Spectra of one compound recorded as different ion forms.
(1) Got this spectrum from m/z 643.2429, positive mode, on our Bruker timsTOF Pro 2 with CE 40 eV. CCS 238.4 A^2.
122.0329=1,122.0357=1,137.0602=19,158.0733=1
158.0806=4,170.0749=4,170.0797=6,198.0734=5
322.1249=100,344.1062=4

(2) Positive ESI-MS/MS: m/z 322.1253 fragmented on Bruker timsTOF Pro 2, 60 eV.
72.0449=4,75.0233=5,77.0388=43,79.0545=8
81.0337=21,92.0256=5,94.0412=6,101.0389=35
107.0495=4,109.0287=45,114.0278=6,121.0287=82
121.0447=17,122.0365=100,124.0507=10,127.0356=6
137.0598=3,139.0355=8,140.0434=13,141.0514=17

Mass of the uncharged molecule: 321.1178 from 643.2429 as [2M+H]+; 321.1180 from 322.1253 as [M+H]+.
FORMULA	C17H17F2NO3
FRAGMENTS	from the [M+H]+ precursor, 122.0365 C7H6O2+, 121.0287 C7H5O2+, 109.0287 C6H5O2+, 101.0389 C8H5+, 77.0388 C6H5+
SMILES	COc1ccccc1OCC(=O)NCCc1cc(F)cc(F)c1
